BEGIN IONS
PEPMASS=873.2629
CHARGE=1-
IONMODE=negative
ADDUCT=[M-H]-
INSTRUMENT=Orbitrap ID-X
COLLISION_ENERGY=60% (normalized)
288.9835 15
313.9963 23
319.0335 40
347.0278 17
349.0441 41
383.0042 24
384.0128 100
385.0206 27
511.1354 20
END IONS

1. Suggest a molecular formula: C47H44ClFN6O6S
2. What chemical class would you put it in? Phenylpropanoids and polyketides > Phenylpropanoic acids
3. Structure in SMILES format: COc1ccccc1-c1nccc(COc2ccccc2CC(Oc2ncnc3sc(-c4ccc(F)cc4)c(-c4ccc(OCCN5CCN(C)CC5)c(Cl)c4C)c23)C(=O)O)n1
